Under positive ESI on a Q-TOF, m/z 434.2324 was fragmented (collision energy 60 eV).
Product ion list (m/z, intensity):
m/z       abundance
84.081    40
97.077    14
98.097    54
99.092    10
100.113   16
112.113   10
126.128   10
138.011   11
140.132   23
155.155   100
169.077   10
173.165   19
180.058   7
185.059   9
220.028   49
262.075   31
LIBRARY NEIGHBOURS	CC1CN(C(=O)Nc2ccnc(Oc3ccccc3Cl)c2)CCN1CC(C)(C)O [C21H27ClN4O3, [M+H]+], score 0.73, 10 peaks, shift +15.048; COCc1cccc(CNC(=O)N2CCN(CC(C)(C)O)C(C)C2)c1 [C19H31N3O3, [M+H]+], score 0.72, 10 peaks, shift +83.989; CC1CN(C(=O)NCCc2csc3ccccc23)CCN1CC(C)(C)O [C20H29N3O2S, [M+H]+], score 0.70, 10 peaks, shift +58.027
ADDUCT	[M+H]+
FORMULA	C22H32ClN5O2
FRAGMENTS	220.028 C10H7ClN3O+; 155.155 C9H19N2+; 98.097 C6H12N+
SMILES	N1(C(=O)Nc2cnn(-c3ccccc3Cl)c2C(C)C)CCN(CC(C)(C)O)C(C)C1
